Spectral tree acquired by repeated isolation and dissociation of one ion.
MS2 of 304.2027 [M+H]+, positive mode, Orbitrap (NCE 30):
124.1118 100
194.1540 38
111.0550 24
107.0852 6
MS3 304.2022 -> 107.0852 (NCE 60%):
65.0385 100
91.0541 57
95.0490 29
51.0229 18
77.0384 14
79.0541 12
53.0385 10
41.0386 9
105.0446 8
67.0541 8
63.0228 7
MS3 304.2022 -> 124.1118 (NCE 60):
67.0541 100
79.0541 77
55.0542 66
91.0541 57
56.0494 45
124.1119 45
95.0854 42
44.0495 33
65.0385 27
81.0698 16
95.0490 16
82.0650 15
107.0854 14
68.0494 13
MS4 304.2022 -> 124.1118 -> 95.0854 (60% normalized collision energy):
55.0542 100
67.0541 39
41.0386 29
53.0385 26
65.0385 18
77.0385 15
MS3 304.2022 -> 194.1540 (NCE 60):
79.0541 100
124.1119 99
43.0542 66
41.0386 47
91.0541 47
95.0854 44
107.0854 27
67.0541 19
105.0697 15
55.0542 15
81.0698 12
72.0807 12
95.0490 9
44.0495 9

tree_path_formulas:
C17H26N3O2+ -(C9H15N3O2)-> C8H11+
C17H26N3O2+ -(C9H12N2O2)-> C8H14N+ -(CH3N)-> C7H11+
C17H26N3O2+ -(C5H6N2O)-> C12H20NO+
Question: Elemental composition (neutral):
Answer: C17H25N3O2
Question: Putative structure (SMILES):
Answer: C1CC2CN(C(=O)C(C)C)CC2(COc2ncc(C)cn2)C1
Question: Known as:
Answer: 1-(3a-{[(5-methylpyrimidin-2-yl)oxy]methyl}-octahydrocyclopenta[c]pyrrol-2-yl)-2-methylpropan-1-one
